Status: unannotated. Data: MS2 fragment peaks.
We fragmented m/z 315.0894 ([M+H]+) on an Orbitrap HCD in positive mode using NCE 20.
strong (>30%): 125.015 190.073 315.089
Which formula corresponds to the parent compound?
C17H15ClN2O2
Annotated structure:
COc1cc(N)c2nc(OCc3cccc(Cl)c3)ccc2c1
